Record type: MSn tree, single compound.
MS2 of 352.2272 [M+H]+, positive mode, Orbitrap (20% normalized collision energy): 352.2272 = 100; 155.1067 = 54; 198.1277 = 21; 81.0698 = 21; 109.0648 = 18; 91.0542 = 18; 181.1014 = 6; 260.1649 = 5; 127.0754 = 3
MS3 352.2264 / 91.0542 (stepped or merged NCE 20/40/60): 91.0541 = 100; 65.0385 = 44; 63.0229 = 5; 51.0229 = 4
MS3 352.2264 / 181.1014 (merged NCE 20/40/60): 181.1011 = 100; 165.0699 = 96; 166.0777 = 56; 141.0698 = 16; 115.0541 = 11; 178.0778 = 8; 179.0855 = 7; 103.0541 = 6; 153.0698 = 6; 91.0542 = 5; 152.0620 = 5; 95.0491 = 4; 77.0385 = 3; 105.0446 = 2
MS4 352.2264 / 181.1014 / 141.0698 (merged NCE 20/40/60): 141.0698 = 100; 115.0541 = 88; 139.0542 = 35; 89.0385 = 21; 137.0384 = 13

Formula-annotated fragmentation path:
C23H30NO2+, minus C16H23NO2 gives C7H7+
C23H30NO2+, minus C9H17NO2 gives C14H13+, minus C3H4 gives C11H9+
Question: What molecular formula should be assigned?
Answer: C23H29NO2
Question: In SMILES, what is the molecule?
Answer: CCOC(=O)C1CCC(N(Cc2ccccc2)Cc2ccccc2)CC1
